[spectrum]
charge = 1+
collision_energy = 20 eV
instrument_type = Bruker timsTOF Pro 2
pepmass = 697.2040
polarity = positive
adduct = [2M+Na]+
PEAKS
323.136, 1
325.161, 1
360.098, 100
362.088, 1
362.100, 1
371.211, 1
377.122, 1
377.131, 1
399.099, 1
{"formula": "C17H20ClNO4"}
